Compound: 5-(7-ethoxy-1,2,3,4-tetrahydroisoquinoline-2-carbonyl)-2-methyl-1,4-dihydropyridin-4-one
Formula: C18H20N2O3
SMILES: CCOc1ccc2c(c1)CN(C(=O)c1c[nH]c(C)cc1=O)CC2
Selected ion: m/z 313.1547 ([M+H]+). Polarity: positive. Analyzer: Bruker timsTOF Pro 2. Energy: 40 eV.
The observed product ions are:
strong (>30%): 136.0400 [C7H6NO2+] 149.0967 [C10H13O+] 178.1234 [C11H16NO+]
medium (5-30%): 121.0652 [C8H9O+] 133.0652 [C9H9O+] 92.0497 [C6H6N+] 105.0701 [C8H9+] 80.0494 [C5H6N+] 108.0450 [C6H6NO+]
weak (<5%): 161.0968 [C11H13O+] 135.0808 [C9H11O+]
